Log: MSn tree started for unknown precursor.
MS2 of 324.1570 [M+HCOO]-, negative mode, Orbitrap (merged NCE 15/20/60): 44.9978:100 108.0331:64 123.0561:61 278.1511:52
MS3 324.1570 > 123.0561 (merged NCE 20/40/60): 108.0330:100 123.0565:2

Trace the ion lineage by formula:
C15H22N3O5- -(C9H15NO4)-> C6H7N2O-
FORMULA: C14H21N3O3
SMILES: CCC1(NC(=O)Nc2cccnc2OC)CCOCC1
NAME: 3-(4-ethyloxan-4-yl)-1-(2-methoxypyridin-3-yl)urea
